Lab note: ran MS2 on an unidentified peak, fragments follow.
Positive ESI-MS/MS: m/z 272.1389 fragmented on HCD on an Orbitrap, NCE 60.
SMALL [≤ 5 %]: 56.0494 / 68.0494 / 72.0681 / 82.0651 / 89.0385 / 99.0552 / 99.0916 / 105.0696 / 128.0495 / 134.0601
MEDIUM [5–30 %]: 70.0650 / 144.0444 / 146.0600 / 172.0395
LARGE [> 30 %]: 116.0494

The [M+H]+ assignment implies a neutral mass of 272.1389 - 1.0073 = 271.1316 Da.
5 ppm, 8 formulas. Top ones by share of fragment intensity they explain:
C10H18ClN7 +1.5 ppm, 16%
C15H17N3O2 -1.7 ppm, 100%
C7H19ClFN7O -2.7 ppm, 30%
C8H14FN9O +4.0 ppm, 96%
C8H17N9S -4.2 ppm, 80%
Result: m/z 172.0395 explained (C10H6NO2+, C15H17N3O2); not explained (C8H14FN9O).
Preferred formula C15H17N3O2 -- -1.7 ppm, RDBE 9, strongest fragment support.
Key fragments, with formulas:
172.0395 C10H6NO2+, loss of C5H12N2
146.0600 C9H8NO+, loss of C6H10N2O
144.0444 C9H6NO+, loss of C6H12N2O
116.0494 C8H6N+, loss of C7H12N2O2
70.0650 C4H8N+, loss of C11H10N2O2; pyrrolinium (proline/pyrrolidine immonium)
68.0494 C4H6N+, loss of C11H12N2O2
Substructure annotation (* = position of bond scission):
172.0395 *C(=O)c1cc(=O)[nH]c2ccccc12
146.0600 *c1cc(=O)[nH]c2ccccc12
144.0444 *c1cc(=O)[nH]c2ccccc12
70.0650 *C1CCNC1
Solution: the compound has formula C15H17N3O2 and SMILES CN(C(=O)c1cc(=O)[nH]c2ccccc12)C1CCNC1.
